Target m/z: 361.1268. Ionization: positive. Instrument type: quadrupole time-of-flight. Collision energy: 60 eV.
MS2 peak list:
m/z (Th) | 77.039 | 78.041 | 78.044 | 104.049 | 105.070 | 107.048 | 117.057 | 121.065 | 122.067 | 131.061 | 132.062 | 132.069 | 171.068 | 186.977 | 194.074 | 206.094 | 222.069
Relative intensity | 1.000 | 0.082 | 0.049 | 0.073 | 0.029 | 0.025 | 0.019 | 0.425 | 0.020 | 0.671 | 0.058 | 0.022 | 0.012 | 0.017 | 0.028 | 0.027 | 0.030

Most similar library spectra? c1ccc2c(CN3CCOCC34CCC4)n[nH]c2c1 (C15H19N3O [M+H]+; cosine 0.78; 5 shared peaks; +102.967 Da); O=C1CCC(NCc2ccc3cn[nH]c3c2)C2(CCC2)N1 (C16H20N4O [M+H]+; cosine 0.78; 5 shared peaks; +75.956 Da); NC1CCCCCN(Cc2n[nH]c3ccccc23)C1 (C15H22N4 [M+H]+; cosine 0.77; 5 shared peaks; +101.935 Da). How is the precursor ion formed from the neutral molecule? [M+Na]+. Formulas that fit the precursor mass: C18H18N4O3 (-0.9 ppm), C11H15FN10O2 (+3.6 ppm), C8H21F3N6O3S (+8.2 ppm); 54 CHNOPSFCl formulas within 10 ppm. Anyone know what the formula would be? C18H18N4O3. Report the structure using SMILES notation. COc1ccc(CCC(=O)OCc2nnnn2-c2ccccc2)cc1.
